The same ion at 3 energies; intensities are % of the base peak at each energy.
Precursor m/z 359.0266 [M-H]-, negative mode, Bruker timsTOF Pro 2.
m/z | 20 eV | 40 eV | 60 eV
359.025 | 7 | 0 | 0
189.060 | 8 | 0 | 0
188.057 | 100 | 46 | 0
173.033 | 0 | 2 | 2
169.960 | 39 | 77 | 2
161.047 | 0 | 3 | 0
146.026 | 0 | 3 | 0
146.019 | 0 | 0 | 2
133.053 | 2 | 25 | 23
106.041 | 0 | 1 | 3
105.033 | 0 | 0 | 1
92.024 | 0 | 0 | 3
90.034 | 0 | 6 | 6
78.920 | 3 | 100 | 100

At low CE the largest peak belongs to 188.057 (C8H6N5O-); by high CE, 78.920 (Br-) is largest.
fragments	188.057 C8H6N5O-; 169.960 C6H5BrN-; 133.053 C6H5N4-; 78.920 Br-
formula	C14H13BrN6O
smiles	Cn1ncc2c(NCC(=O)Nc3ccccc3Br)ncnc21
name	N-(2-bromophenyl)-2-({1-methyl-1H-pyrazolo[3,4-d]pyrimidin-4-yl}amino)acetamide
